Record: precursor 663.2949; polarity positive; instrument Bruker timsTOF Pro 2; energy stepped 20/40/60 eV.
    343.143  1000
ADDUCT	[2M+Na]+
FORMULA	C20H20N2O2
